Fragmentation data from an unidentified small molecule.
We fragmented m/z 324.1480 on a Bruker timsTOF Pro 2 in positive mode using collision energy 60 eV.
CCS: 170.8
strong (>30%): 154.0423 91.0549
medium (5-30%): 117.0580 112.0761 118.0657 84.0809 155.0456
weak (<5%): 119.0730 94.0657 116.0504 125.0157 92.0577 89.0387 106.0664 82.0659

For [M+H]+ the neutral molecule weighs 324.1480 - 1.0073 = 323.1407.
My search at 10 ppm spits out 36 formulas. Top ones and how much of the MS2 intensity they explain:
C16H22ClN3O2 +2.1 ppm, 100%
C15H22N3O3P +2.6 ppm, 100%
C14H18FN5O3 +4.2 ppm, 100%
C17H17N5O2 +7.7 ppm, 99%
NOTE: C16H22ClN3O2 and C15H22N3O3P tie on coverage -> reporting C16H22ClN3O2 (+2.1 ppm, RDBE 7)
Given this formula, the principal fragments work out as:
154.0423 C8H9ClN+, loss of C8H14N2O2
119.0730 C8H9N+, loss of C8H14ClN2O2
118.0657 C8H8N+, loss of C8H15ClN2O2
117.0580 C8H7N+, loss of C8H16ClN2O2
116.0504 C8H6N+, loss of C8H17ClN2O2
112.0761 C6H10NO+, loss of C10H13ClN2O
94.0657 C6H8N+, loss of C10H15ClN2O2
91.0549 C7H7+, loss of C9H16ClN3O2
84.0809 C5H10N+, loss of C11H13ClN2O2; tetrahydropyridinium (piperidine type)
Structural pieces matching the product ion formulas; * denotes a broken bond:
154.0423 *CNc1c(C)cccc1Cl
119.0730 *CNc1c(*)cccc1C
118.0657 *CNc1c(*)cccc1C
117.0580 *CNc1c(*)cccc1C
All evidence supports C16H22ClN3O2 with the connectivity CNC(=O)C1CCN(C(=O)CNc2c(C)cccc2Cl)CC1.
